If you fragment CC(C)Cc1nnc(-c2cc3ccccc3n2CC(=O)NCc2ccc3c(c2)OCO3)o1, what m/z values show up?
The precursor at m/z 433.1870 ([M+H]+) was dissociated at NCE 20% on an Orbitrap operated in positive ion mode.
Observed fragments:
135.0435 100 C8H7O2+
254.1286 6 C15H16N3O+
282.1237 18 C16H16N3O2+
355.1512 4
433.1866 3 C24H25N4O4+
